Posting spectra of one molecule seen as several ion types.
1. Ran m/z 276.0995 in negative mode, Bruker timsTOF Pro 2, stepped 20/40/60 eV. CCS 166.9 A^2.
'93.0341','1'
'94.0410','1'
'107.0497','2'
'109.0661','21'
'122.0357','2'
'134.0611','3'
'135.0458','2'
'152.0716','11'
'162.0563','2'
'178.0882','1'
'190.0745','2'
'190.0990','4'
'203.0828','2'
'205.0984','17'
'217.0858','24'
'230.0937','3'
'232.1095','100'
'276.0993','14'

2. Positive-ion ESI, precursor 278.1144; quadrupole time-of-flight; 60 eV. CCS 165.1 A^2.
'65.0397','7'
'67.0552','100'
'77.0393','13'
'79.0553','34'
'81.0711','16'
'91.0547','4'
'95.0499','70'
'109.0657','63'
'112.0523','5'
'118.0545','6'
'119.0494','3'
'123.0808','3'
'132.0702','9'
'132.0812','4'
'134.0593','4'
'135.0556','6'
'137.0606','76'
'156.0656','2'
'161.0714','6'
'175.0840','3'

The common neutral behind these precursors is 277.1068 from 276.0995 as [M-H]-; 277.1071 from 278.1144 as [M+H]+.
{"formula": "C13H15N3O4", "fragments": "from the [M+H]+ precursor, 137.0606 C8H9O2+; 109.0657 C7H9O+; 95.0499 C6H7O+; 79.0553 C6H7+; 67.0552 C5H7+", "smiles": "Cc1oc(C)c(C(=O)Nc2cnn(CC(=O)O)c2)c1C"}
